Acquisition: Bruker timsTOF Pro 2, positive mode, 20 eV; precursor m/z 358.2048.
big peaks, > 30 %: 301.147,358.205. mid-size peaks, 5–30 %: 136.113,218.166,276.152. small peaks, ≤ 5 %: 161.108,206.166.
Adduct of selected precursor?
[M+H]+
State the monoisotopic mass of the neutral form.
357.1965
Formula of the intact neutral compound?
C19H24FN5O
Fragmentation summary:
301.147 C16H18FN4O+; 276.152 C15H19FN3O+
Which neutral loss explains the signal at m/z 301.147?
C3H7N
Deduced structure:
Cn1nccc1C1C(CNC(=O)c2ccncc2F)CCCN1C1CC1
Assigned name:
N-{[(2R,3S)-1-cyclopropyl-2-(1-methyl-1H-pyrazol-5-yl)piperidin-3-yl]methyl}-3-fluoropyridine-4-carboxamide
